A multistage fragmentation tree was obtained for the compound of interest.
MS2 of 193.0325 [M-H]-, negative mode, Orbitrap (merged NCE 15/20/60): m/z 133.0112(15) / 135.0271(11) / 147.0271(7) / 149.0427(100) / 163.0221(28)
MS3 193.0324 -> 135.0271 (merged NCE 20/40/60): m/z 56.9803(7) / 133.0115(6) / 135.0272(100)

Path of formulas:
C10H9O2S- -(C2H2O2)-> C8H7S-
Suggest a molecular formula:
C10H10O2S
Any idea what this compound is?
Thiochroman-4-carboxylic Acid
Please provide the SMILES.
O=C(O)C1CCSc2ccccc21
